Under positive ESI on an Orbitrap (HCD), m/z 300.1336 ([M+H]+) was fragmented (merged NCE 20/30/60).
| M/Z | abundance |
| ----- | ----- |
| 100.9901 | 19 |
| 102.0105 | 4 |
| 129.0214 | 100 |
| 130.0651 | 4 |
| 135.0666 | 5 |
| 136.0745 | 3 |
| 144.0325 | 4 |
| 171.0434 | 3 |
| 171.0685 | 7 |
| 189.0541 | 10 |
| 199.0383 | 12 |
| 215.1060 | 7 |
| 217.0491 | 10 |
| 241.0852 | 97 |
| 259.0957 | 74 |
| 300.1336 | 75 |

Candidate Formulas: C13H21ClF3NO (-0.2 ppm), C11H18ClN7O (+0.6 ppm), C8H19ClFN7O2 (-3.2 ppm), C16H20ClF2N (+3.6 ppm), C9H17N9OS (-4.5 ppm); 15 CHNOPSFCl formulas within 5 ppm
Formula: C11H18ClN7O
Name: EIPA
Smiles: CCN(c1nc(N)c(C(=O)N=C(N)N)nc1Cl)C(C)C
